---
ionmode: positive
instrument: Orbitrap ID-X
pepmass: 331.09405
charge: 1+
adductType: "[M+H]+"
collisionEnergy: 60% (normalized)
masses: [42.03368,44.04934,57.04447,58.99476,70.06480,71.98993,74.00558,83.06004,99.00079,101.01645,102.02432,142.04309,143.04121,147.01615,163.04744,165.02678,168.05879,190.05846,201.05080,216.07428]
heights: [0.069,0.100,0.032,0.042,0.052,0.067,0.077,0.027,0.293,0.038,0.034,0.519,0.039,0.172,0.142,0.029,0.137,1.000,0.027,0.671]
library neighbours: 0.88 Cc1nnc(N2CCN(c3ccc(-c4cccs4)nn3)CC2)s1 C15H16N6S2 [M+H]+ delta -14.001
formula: C12H13F3N6S
fragments: 216.07428 C9H9F3N3+; 190.05846 C7H7F3N3+; 168.05879 C7H10N3S+; 147.01615 C5H2F3N2+; 142.04309 C5H8N3S+; 99.00079 C3H3N2S+; 44.04934 C2H6N+; 42.03368 C2H4N+
smiles: Cc1nnc(N2CCN(c3cc(C(F)(F)F)ncn3)CC2)s1
